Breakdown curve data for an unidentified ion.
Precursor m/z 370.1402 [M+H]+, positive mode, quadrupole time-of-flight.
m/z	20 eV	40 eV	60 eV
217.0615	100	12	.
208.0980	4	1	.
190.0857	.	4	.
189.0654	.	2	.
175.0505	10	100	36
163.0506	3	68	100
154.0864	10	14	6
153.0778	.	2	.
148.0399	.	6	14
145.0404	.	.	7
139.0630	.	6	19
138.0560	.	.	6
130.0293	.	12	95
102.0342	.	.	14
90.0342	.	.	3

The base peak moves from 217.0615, C11H9N2O3+, at the lowest energy to 163.0506, C8H7N2O2+, at the highest.
1. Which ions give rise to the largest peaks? 217.0615 C11H9N2O3+; 175.0505 C9H7N2O2+; 163.0506 C8H7N2O2+; 154.0864 C8H12NO2+; 148.0399 C8H6NO2+; 139.0630 C7H9NO2+; 130.0293 C8H4NO+; 102.0342 C7H4N+
2. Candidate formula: C19H19N3O5
3. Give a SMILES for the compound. COc1ccc(OC)c(NC(=O)CCn2[nH]c(=O)c3ccccc3c2=O)c1
